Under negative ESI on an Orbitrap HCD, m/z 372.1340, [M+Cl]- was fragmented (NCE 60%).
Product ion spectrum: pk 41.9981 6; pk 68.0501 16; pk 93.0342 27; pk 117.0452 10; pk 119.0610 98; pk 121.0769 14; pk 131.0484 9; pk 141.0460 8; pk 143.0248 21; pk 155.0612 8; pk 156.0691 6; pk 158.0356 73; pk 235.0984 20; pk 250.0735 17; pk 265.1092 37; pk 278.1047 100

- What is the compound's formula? C17H19N7O
- Structure, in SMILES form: C1CCn2c(C(=O)Nc3cccc(-c4nnnn4CC)c3)cnc2C1
